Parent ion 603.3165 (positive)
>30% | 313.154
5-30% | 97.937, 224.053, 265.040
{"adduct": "[2M+Na]+", "neutral_mass": "290.1630", "formula": "C16H22N2O3", "rdbe": "7", "instrument": "Bruker timsTOF Pro 2", "collision_energy": "stepped 20/60 eV", "ccs": "239.1"}
